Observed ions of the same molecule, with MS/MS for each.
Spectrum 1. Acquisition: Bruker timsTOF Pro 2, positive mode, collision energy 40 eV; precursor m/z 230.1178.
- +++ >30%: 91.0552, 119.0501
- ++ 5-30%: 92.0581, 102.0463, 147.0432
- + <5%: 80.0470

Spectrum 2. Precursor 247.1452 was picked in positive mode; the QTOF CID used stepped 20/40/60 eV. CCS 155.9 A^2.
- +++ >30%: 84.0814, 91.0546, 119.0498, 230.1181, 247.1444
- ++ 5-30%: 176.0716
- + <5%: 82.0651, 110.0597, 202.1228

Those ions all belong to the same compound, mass 246.1371 from 230.1178 as [M+H-NH3]+; 246.1379 from 247.1452 as [M+H]+.
Q: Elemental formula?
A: C14H18N2O2
Q: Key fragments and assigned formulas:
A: from the [M+H-NH3]+ precursor, 147.0432 C9H7O2+, 119.0501 C8H7O+, 102.0463 C8H6+, 91.0552 C7H7+
Q: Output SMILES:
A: NC1CCN(C(=O)C2Cc3ccccc3O2)CC1
Q: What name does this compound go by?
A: 1-(2,3-dihydro-1-benzofuran-2-carbonyl)piperidin-4-amine
